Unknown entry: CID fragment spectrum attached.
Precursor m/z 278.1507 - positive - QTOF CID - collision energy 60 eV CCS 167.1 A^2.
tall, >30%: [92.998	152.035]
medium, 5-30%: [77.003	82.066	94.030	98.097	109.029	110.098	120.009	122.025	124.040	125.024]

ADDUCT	[M+H]+
FRAGMENTS	152.035 C7H6NO3+, 124.040 C6H6NO2+, 120.009 C6H2NO2+, 110.098 C7H12N+, 109.029 C6H5O2+, 92.998 C5HO2+, 82.066 C5H8N+, 77.003 C5HO+
FORMULA	C14H19N3O3
NAME	N-{5-azaspiro[3.4]octan-8-yl}-4-methoxy-6-oxo-1,6-dihydropyridine-3-carboxamide
SMILES	COc1cc(=O)[nH]cc1C(=O)NC1CCNC12CCC2
